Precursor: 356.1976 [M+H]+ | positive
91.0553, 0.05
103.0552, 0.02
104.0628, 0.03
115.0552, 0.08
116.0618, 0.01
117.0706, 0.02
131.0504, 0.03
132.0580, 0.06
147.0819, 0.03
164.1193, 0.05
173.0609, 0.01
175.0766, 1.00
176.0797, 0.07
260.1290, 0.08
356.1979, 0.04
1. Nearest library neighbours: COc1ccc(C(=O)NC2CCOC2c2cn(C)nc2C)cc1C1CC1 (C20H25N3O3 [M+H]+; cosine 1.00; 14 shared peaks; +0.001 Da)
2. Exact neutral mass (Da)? 355.1896
3. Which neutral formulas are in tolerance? C13H25N9OS (+0.1 ppm), C20H25N3O3 (+2.1 ppm), C13H22FN9O2 (+6.4 ppm), C17H29N3O3S (-7.4 ppm); 42 CHNOPSFCl formulas within 10 ppm
4. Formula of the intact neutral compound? C20H25N3O3
5. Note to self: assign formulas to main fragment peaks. 260.1290 C15H18NO3+; 175.0766 C11H11O2+; 115.0552 C9H7+
6. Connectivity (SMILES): COc1ccc(C(=O)NC2CCOC2c2cnn(C)c2C)cc1C1CC1
7. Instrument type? Bruker timsTOF Pro 2
8. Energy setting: stepped 20/40/60 eV
9. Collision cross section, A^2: 197.1
